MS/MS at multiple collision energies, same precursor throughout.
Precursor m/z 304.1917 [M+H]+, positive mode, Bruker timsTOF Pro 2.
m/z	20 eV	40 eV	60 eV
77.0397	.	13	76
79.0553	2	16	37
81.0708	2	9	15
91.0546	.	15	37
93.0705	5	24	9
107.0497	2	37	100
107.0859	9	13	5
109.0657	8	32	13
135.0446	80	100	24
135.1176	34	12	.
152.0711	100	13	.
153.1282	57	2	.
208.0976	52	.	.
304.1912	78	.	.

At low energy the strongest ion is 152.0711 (C8H10NO2+), but at high energy 107.0497 (C7H7O+) outgrows it.
Composition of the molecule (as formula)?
C18H25NO3
Known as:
5-hydroxy-2-methyl-N-{1-oxaspiro[5.5]undecan-4-yl}benzamide
2D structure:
Cc1ccc(O)cc1C(=O)NC1CCOC2(CCCCC2)C1
